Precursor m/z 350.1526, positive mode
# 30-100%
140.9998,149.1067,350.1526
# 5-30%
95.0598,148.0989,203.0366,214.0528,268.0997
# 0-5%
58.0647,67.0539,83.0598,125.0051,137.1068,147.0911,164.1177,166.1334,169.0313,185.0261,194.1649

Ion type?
[M+H]+
Candidate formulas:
C17H23N3O3S (-2.0 ppm), C17H21ClFN5 (-4.7 ppm), C14H25Cl2N5O (+4.9 ppm); 32 CHNOPSFCl formulas within 5 ppm
Write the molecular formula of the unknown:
C17H23N3O3S
Which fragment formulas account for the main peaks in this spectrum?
268.0997 C13H18NO3S+, 214.0528 C9H12NO3S+, 149.1067 C9H13N2+, 148.0989 C9H12N2+, 140.9998 C6H5O2S+, 137.1068 C8H13N2+, 95.0598 C5H7N2+, 58.0647 C3H8N+
What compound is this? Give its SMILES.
CCOc1ccccc1S(=O)(=O)N1CCCC(c2cnn(C)c2)C1
Instrument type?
Orbitrap ID-X
Which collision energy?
NCE 30
